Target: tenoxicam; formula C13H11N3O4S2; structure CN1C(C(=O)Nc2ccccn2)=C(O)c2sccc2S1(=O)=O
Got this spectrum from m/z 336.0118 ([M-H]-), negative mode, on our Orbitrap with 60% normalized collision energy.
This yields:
strong (>30%): 82.996 [C4H3S-] 93.045 [C5H5N2-] 136.994 [C6H3NOS-]
medium (5-30%): 68.014 [C3H2NO-] 118.029 125.006 [C6H5OS-] 152.017 [C7H6NOS-]
weak (<5%): 66.034 150.001 [C7H4NOS-]
